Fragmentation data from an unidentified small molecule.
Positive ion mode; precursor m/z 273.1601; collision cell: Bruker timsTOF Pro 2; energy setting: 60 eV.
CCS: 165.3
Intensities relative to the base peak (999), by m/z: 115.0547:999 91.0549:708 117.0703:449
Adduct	[M+H]+
Formula	C16H20N2O2
Groups	alcohol; tertiary amine; nitrile; benzene ring; pyrrolidine
Smiles	c1ccc2c(c1CN1CCC(O)(CC#N)C1)CCOC2
